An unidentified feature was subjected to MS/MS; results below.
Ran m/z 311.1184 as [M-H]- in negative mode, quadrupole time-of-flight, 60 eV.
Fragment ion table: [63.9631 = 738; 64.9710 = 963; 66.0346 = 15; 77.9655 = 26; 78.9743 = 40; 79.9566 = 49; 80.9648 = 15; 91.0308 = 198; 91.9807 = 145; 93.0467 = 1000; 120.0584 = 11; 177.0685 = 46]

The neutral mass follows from [M-H]- as 311.1184 + 1.0073 = 312.1257 Da.
Candidate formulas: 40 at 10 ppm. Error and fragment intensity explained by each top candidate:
C13H20N4O3S +0.2 ppm, 100%
C10H21FN4O4S -3.5 ppm, 100%
C12H24O7S +4.5 ppm, 54%
C11H25N2O4PS -5.1 ppm, 93%
C12H25ClN2O3S -5.7 ppm, 63%
Parsimony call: C13H20N4O3S (+0.2 ppm, RDBE 6) beats C10H21FN4O4S, which covers the fragments equally but needs more heteroatom kinds.
Annotated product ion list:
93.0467 C5H5N2-, loss of C8H14N2O3S
91.9807 CH2NO2S-, loss of C12H17N3O
91.0308 C5H3N2-, loss of C8H16N2O3S
64.9710 HO2S-, loss of C13H18N4O
63.9631 O2S-, loss of C13H19N4O
Fragment-to-structure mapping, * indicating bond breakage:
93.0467 *Nc1ccccn1
91.9807 *CNS(*)(=O)=O
91.0308 *Nc1ccccn1
Correct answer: CC1CCCN(S(=O)(=O)NCC(=O)Nc2ccccn2)C1 with formula C13H20N4O3S
